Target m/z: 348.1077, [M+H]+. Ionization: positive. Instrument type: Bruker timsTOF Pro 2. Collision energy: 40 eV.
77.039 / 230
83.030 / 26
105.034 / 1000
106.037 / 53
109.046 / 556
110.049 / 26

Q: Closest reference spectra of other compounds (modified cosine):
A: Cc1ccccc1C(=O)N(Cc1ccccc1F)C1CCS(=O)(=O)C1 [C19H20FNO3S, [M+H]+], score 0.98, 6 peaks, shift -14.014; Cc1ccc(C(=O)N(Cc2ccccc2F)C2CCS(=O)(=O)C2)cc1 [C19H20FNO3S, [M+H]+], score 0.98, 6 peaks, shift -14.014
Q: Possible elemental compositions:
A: C12H24Cl2FN3OS (+0.9 ppm), C18H18FNO3S (+3.7 ppm), C16H20F3NS2 (+4.3 ppm); 79 CHNOPSFCl formulas within 10 ppm
Q: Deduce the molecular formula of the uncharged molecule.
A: C18H18FNO3S
Q: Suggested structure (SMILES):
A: O=C(c1ccccc1)N(Cc1ccccc1F)C1CCS(=O)(=O)C1
